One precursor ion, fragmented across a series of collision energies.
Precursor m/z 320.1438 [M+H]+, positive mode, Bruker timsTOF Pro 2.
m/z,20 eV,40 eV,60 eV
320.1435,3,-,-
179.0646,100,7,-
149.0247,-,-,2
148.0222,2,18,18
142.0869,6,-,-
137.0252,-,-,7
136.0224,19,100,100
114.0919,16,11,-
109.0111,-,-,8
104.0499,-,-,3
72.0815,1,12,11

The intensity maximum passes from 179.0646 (C9H11N2S+) at low energy to 136.0224 (C7H6NS+) at high energy.
FRAGMENTS	179.0646 C9H11N2S+, 148.0222 C8H6NS+, 136.0224 C7H6NS+, 114.0919 C6H12NO+, 72.0815 C4H10N+
FORMULA	C16H21N3O2S
SMILES	CC(=O)NC(C(=O)N(C)Cc1nc2ccccc2s1)C(C)C
